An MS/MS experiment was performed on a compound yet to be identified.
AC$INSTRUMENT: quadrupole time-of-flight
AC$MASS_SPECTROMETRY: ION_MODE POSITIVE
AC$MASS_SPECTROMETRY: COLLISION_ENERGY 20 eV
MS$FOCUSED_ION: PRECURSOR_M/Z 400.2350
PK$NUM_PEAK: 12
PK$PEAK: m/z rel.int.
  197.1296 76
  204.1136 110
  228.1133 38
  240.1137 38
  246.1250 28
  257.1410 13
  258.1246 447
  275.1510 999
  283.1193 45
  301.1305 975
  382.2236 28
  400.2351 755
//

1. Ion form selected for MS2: [M+H]+
2. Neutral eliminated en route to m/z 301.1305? C6H13N
3. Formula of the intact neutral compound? C21H29N5O3
4. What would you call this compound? 3-[(cyclohexylcarbamoyl)amino]-N-(1,5-dimethyl-3-oxo-2-phenyl-2,3-dihydro-1H-pyrazol-4-yl)propanamide
5. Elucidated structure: O=c1c(NC(=O)CCNC(=O)NC2CCCCC2)c(C)n(C)n1-c1ccccc1
